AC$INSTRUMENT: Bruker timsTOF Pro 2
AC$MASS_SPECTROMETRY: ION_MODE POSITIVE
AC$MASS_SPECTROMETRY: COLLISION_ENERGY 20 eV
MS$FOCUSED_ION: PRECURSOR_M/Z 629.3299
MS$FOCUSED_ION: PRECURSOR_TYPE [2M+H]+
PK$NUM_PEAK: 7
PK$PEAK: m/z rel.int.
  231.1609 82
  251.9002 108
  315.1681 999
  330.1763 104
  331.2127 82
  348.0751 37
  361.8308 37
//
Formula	C16H21F3N2O
